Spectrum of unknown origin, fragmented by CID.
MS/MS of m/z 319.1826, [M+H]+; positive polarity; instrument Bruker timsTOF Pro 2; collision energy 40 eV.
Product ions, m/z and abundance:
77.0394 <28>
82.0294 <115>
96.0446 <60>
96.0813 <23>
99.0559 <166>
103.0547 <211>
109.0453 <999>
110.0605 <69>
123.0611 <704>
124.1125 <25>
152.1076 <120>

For [M+H]+ the neutral molecule weighs 319.1826 - 1.0073 = 318.1753.
Of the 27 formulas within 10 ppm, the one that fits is C18H23FN2O2 (+3.0 ppm, RDBE 8).
Fragment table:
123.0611 C8H8F+, loss of C10H16N2O2
110.0605 C6H8NO+, loss of C12H16FNO
109.0453 C7H6F+, loss of C11H18N2O2; fluorobenzyl
103.0547 C8H7+, loss of C10H17FN2O2
99.0559 C4H7N2O+, loss of C14H17FO
Bond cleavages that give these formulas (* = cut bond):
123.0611 *CCc1ccc(F)cc1
109.0453 *Cc1ccc(F)cc1
103.0547 *CCc1ccc(*)cc1
99.0559 *NCc1cc(*)no1
Identified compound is 3-(4-fluorophenyl)-N-{[3-(pentan-3-yl)-1,2-oxazol-5-yl]methyl}propanamide; C18H23FN2O2; CCC(CC)c1cc(CNC(=O)CCc2ccc(F)cc2)on1
